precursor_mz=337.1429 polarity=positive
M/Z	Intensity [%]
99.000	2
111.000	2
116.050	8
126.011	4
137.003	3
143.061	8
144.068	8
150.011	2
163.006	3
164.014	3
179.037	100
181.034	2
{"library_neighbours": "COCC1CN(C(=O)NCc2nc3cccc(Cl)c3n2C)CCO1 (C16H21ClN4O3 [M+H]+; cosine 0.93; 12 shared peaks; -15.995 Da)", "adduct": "[M+H]+", "neutral_mass": "336.1353", "formula": "C16H21ClN4O2", "rdbe": "8", "groups": "urea, benzene ring, imidazole, aryl chloride", "smiles": "C(NC(=O)N1CCCOCC1C)c1nc2cccc(Cl)c2n1C", "instrument": "Bruker timsTOF Pro 2", "collision_energy": "60 eV", "ccs": "180.0"}
